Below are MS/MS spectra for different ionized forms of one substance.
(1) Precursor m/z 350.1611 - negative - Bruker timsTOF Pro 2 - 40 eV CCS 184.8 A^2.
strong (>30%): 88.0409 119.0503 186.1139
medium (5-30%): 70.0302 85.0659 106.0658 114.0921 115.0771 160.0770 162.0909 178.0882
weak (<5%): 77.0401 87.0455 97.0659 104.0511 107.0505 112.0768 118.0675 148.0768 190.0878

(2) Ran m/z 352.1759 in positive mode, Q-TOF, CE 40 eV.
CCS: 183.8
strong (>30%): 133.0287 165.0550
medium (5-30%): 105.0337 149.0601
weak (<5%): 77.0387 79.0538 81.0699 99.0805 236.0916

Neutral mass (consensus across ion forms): 351.1684 from 350.1611 as [M-H]-; 351.1686 from 352.1759 as [M+H]+
Which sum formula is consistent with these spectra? C18H25NO6
Annotate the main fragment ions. from the [M-H]- precursor, 186.1139 C9H16NO3-, 178.0882 C10H12NO2-, 160.0770 C10H10NO-, 119.0503 C8H7O-, 88.0409 C3H6NO2-
Proper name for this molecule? 2-methoxy-5-({2-[(oxan-2-yl)methoxy]propanamido}methyl)benzoic acid
Please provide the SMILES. COc1ccc(CNC(=O)C(C)OCC2CCCCO2)cc1C(=O)O
